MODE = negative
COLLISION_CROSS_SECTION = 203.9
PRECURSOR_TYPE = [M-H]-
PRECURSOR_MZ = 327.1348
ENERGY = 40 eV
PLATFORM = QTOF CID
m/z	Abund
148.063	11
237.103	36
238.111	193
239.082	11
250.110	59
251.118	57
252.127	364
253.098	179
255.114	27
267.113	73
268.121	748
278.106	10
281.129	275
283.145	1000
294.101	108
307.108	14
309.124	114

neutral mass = 328.1423
precursor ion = C18H19N2O4-
fragments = 283.145 C17H19N2O2-, 281.129 C17H17N2O2-, 268.121 C16H16N2O2-
neutral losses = CO2 (carbon dioxide) to 283.145; CH2O2 (formic acid (or H2O + CO)) to 281.129
formula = C18H20N2O4
rdbe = 10
groups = carboxylic acid, methoxy, benzene ring, pyrimidine
smiles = COCc1cccc(C=Cc2nc(C)c(CCC(=O)O)c(=O)[nH]2)c1
